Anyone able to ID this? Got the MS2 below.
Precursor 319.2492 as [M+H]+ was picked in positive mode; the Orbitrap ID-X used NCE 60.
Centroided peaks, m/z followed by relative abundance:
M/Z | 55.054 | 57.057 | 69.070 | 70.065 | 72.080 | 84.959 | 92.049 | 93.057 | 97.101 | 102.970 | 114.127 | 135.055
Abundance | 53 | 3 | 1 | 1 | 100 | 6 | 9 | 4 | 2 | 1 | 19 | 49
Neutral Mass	318.2420
Precursor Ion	C18H31N4O+
Fragments	135.055 C7H7N2O+, 114.127 C7H16N+, 93.057 C6H7N+, 92.049 C6H6N+, 72.080 C4H10N+, 55.054 C4H7+
Formula	C18H30N4O
Smiles	CC1CC(C)CN(C(C)(C)CNC(=O)NCc2cccnc2)C1
